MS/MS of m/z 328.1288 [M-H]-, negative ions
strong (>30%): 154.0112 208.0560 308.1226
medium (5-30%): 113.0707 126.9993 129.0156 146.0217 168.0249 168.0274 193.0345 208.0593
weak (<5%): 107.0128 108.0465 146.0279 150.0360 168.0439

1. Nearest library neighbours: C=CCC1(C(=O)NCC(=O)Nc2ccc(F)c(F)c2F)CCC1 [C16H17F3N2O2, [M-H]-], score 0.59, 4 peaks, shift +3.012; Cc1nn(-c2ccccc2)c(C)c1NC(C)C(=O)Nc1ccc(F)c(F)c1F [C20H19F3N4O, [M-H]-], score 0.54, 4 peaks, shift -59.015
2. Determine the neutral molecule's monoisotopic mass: 329.1351
3. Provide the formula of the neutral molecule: C15H18F3N3O2
4. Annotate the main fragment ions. 308.1226 C15H16F2N3O2-; 154.0112 C7H2F2NO-; 146.0217 C6H3F3N-
5. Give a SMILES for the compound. CN(C)C(=O)N1CCC(C(=O)Nc2cc(F)c(F)cc2F)CC1
6. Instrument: Bruker timsTOF Pro 2
7. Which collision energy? 40 eV
8. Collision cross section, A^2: 177.7
